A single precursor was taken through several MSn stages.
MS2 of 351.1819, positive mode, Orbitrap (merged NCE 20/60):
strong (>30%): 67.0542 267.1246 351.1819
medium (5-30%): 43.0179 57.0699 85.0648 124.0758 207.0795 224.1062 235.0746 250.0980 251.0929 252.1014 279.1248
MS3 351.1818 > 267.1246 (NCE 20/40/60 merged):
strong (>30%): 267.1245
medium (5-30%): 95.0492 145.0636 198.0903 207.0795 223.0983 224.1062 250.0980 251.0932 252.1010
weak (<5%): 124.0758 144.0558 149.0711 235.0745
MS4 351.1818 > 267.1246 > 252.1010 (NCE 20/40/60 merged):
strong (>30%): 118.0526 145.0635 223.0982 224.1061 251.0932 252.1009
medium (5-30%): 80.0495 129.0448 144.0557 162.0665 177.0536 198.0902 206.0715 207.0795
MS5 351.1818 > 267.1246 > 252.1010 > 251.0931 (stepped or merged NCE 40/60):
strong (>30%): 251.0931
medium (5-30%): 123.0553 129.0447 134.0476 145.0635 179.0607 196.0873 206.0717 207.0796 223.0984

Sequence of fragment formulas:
C20H23N4O2+ -(C5H8O)-> C15H15N4O+ -(CH3)-> C14H12N4O+ -(H)-> C14H11N4O+
1. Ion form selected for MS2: [M+H]+
2. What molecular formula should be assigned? C20H22N4O2
3. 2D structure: c1cc(Nc2nc(NCC3CCCO3)c3ccccc3n2)cc(OC)c1
